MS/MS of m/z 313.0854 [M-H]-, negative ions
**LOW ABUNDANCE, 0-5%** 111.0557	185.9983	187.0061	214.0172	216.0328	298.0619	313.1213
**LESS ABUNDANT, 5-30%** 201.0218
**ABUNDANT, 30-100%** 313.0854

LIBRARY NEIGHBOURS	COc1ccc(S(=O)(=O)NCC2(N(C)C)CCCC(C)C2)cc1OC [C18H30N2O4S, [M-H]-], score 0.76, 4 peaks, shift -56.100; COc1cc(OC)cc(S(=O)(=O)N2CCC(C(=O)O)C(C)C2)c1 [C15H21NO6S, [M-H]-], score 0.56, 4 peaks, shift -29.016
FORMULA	C13H18N2O5S
SMILES	COc1ccc(S(=O)(=O)NCC(=O)NC2CC2)cc1OC
NAME	N-cyclopropyl-2-{[(3,4-dimethoxyphenyl)sulfonyl]amino}acetamide
INSTRUMENT	Orbitrap ID-X
COLLISION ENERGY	20% (normalized)
